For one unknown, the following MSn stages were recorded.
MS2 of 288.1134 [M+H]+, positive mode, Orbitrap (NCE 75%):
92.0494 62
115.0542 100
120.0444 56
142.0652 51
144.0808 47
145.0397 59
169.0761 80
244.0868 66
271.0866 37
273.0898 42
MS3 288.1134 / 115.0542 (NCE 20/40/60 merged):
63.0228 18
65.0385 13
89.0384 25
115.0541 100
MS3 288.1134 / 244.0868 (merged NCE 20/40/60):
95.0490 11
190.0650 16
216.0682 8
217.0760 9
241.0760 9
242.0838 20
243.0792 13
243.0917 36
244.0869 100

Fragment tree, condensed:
C18H14N3O+, minus C9H7N3O gives C9H7+
C18H14N3O+, minus C2H4O gives C16H10N3+
formula: C18H13N3O
smiles: O=c1c2ccccc2nc2n1CCc1c-2[nH]c2ccccc12
name: Rutaecarpine
